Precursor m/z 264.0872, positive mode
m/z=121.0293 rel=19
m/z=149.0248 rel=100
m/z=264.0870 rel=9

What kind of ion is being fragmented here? [M+H]+. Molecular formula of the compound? C13H13NO5. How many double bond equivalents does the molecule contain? 8. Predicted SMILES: O=C(O)C1CCN(C(=O)c2ccc3c(c2)OCO3)C1. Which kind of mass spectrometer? Bruker timsTOF Pro 2. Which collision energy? stepped 20/40/60 eV. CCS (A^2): 156.9.
